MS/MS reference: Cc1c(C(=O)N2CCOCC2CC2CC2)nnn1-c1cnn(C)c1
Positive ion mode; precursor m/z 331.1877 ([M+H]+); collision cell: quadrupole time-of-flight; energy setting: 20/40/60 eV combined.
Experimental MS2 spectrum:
# Dominant (> 30 %)
162.0667 122.0716 331.1880 [C16H23N6O2+] 275.1256 [C12H15N6O2+] 107.0609 164.0823
# Intermediate (5–30 %)
134.0719 135.0611 219.1245 [C11H15N4O+] 148.0873 176.0823 [C9H10N3O+] 247.1193 [C12H15N4O2+]
Ion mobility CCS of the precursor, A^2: 262.0
